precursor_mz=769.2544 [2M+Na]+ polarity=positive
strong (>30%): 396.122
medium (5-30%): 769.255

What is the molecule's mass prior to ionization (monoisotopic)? 373.1321
Best-fit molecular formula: C16H19N7O2S
Calculated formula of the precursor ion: C32H38N14NaO4S2+
Instrument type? Bruker timsTOF Pro 2
Collision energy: 20/40/60 eV combined
Collision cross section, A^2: 255.6
